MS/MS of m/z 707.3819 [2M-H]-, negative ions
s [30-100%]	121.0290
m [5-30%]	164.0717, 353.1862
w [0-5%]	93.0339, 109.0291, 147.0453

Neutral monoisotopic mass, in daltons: 354.1943. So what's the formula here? C21H26N2O3. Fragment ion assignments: 353.1862 C21H25N2O3-; 164.0717 C9H10NO2-; 121.0290 C7H5O2-. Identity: 8-hydroxy-N-[2-methyl-2-(2-methylphenyl)propyl]-2,3,4,5-tetrahydro-1,4-benzoxazepine-4-carboxamide. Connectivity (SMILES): Cc1ccccc1C(C)(C)CNC(=O)N1CCOc2cc(O)ccc2C1. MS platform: Bruker timsTOF Pro 2. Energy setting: 60 eV. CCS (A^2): 261.1.
